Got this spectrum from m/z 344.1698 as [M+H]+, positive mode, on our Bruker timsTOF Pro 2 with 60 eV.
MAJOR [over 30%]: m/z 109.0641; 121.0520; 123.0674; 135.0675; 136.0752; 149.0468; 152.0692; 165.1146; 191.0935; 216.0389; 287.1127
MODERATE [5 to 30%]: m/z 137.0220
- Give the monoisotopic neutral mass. 343.1620
- Fragment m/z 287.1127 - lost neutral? C3H7N
- What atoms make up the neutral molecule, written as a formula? C15H20F3N5O
- Which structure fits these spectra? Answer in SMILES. CN1CC(C(=O)Nc2cncnc2N2CCCC2)C(C(F)(F)F)C1
